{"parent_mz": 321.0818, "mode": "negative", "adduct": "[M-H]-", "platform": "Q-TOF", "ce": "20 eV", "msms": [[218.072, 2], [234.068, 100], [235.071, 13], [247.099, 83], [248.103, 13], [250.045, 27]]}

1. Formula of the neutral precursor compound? C17H14N4OS
2. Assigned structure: CNC(=O)CSc1nc2ccccc2c2nc3ccccc3n12
